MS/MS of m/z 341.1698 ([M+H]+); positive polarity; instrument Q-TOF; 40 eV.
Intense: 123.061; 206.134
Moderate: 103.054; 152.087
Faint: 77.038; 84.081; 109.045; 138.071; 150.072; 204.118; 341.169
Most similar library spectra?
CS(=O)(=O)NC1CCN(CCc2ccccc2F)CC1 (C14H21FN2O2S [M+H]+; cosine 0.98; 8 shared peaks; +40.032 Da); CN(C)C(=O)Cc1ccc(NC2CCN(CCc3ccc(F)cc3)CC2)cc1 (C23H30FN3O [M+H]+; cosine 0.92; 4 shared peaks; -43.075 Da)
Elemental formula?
C17H25FN2O2S
What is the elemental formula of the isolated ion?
C17H26FN2O2S+
What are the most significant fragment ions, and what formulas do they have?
206.134 C13H17FN+, 123.061 C8H8F+, 103.054 C8H7+
Structural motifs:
sulfone; tertiary amine; benzene ring; piperidine; aryl fluoride
Which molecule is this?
4-{1-[2-(2-fluorophenyl)ethyl]piperidin-4-yl}-1lambda6-thiomorpholine-1,1-dione
Any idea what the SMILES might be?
O=S1(=O)CCN(C2CCN(CCc3ccccc3F)CC2)CC1
